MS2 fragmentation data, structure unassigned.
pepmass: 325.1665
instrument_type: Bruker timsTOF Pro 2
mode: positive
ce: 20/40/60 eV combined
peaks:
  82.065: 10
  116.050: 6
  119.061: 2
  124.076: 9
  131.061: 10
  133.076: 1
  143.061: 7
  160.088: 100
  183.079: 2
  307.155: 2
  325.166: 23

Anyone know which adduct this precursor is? [M+H]+
Which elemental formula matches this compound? C18H20N4O2
Please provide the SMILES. Cc1noc(C)c1C(C)CC(=O)Nc1ccccc1-c1ncc[nH]1
Compound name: 3-(3,5-dimethyl-1,2-oxazol-4-yl)-N-[2-(1H-imidazol-2-yl)phenyl]butanamide
